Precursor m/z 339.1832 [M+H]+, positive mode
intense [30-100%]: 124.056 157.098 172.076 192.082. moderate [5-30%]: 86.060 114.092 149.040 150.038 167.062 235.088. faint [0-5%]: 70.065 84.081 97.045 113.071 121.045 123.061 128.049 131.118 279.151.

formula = C16H23FN4O3
precursor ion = C16H24FN4O3+
fragments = 192.082 C11H11FNO+, 157.098 C7H13N2O2+, 124.056 C7H7FN+, 114.092 C6H12NO+, 86.060 C4H8NO+
groups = amide; tertiary amine; urea; benzene ring; morpholine; aryl fluoride
smiles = C1COCCN1CCNC(=O)CC(NC(N)=O)c1ccccc1F
instrument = Bruker timsTOF Pro 2
collision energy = 40 eV
ccs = 176.3
